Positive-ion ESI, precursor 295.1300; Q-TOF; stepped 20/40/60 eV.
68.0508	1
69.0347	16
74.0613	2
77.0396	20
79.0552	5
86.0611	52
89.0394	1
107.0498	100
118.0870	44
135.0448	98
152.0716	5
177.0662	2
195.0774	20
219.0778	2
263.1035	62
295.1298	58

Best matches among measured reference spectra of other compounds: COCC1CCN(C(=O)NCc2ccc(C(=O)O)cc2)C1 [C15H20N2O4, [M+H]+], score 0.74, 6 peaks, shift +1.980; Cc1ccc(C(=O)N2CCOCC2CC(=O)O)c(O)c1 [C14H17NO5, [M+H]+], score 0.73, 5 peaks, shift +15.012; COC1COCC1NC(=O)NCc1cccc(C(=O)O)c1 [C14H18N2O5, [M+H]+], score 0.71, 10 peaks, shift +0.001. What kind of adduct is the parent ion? [M+H]+. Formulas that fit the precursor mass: C7H16ClFN10 (-1.6 ppm), C14H18N2O5 (+3.9 ppm), C11H19F5O3 (-9.2 ppm); 33 CHNOPSFCl formulas within 10 ppm. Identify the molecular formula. C14H18N2O5. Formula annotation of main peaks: 263.1035 C13H15N2O4+, 135.0448 C8H7O2+, 107.0498 C7H7O+. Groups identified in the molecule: carboxylic acid, methoxy, urea, benzene ring. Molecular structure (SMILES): COC1COCC1NC(=O)NCc1ccc(C(=O)O)cc1. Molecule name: rac-4-[({[(3R,4S)-4-methoxyoxolan-3-yl]carbamoyl}amino)methyl]benzoic acid.
